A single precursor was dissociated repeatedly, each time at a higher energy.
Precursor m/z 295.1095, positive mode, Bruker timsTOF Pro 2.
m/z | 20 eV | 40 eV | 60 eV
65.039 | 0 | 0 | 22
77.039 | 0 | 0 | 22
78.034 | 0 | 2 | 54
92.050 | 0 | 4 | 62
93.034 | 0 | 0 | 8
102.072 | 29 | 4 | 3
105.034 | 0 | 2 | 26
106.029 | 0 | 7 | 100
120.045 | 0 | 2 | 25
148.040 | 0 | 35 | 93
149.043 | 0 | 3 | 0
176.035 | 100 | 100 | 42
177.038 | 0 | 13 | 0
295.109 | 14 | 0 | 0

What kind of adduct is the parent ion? [M+H]+
Assign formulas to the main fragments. 148.040 C8H6NO2+, 120.045 C7H6NO+, 106.029 C6H4NO+, 105.034 C7H5O+, 102.072 C5H9FN+, 92.050 C6H6N+, 78.034 C5H4N+, 77.039 C6H5+
Formula: C14H15FN2O4
What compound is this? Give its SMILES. O=C(c1ccc2c(c1)NC(=O)CO2)N1CC(F)CC1CO
